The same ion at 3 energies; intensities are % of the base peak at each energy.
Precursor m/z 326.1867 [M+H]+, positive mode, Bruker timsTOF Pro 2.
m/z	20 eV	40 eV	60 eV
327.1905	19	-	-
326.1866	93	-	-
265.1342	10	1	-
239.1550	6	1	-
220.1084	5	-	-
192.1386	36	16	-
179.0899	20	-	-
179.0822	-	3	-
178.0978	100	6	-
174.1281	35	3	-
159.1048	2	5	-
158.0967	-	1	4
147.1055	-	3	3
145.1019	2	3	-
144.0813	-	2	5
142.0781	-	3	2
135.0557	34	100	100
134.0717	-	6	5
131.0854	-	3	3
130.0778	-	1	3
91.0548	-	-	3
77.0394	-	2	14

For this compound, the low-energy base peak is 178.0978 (C9H12N3O+) and the high-energy base peak is 135.0557 (C7H7N2O+).
1. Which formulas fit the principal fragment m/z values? 265.1342 C17H17N2O+; 192.1386 C12H18NO+; 178.0978 C9H12N3O+; 174.1281 C12H16N+; 135.0557 C7H7N2O+; 77.0394 C6H5+
2. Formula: C19H23N3O2
3. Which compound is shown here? 4-{1H,4H,5H,6H-cyclopenta[c]pyrazole-3-carbonyl}-2-(2,4-dimethylphenyl)morpholine
4. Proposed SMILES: Cc1ccc(C2CN(C(=O)c3n[nH]c4c3CCC4)CCO2)c(C)c1
